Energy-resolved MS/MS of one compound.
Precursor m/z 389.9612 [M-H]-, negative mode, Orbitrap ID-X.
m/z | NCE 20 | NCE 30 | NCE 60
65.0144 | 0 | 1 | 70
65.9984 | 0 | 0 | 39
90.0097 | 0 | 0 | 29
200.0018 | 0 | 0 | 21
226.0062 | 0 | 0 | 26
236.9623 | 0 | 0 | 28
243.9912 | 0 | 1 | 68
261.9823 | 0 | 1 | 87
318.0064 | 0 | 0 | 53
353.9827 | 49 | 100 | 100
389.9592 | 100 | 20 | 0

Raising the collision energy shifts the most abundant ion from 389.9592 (C17H7Cl3N3O2-) to 353.9827 (C17H6Cl2N3O2-).
- Assigned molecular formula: C17H8Cl3N3O2
- Write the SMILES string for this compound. N#CC(=C(O)c1ccc(Cl)cc1Cl)c1nc2cc(Cl)ccc2c(=O)[nH]1
- Molecule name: Ciliobrevin D
